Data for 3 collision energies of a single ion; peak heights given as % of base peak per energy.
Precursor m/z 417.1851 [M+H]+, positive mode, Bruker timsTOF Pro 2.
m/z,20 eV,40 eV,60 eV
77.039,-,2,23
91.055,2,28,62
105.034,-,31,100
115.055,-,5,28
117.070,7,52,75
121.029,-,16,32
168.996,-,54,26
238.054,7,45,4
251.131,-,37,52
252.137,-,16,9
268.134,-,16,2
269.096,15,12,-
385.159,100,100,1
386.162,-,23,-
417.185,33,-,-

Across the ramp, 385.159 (C21H25N2O3S+) is the base peak at the low end and 105.034 (C7H5O+) at the high end.
FRAGMENTS: 385.159 C21H25N2O3S+; 268.134 C17H18NO2+; 238.054 C11H12NO3S+; 168.996 C7H5O3S+; 117.070 C9H9+; 115.055 C9H7+; 105.034 C7H5O+; 91.055 C7H7+
FORMULA: C22H28N2O4S
SMILES: COCC(Cc1ccccc1)N(C)C(=O)c1cccc(S(=O)(=O)N2CCCC2)c1
